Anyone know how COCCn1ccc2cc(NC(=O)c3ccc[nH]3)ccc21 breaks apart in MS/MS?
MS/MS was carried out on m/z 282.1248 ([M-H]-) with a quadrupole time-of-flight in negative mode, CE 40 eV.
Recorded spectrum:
-----
66.0363=33.9
130.0533=100.0
157.0402=7.2
180.0681=2.4
222.0634=5.6
-----
CCS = 176.5
